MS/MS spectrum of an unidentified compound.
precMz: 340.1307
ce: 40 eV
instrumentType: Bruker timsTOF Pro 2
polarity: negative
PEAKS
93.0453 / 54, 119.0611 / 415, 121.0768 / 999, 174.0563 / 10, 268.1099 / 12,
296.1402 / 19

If [M-H]- is correct, the neutral compound is 340.1307 + 1.0073 = 341.1380 Da.
Taking C18H19N3O4 from the 55 candidates at 10 ppm (+1.2 ppm error, RDBE 11).
Main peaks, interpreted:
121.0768 C7H9N2-, loss of C11H9NO4
119.0611 C7H7N2-, loss of C11H11NO4
93.0453 C5H5N2-, loss of C13H13NO4
Likely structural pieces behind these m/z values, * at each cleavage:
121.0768 *c1cnn2c1CCCC2
119.0611 *c1cnn2c1CCCC2
Identified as O=C(NC(C(=O)O)c1ccc2c(c1)CCO2)c1cnn2c1CCCC2 (molecular formula C18H19N3O4).
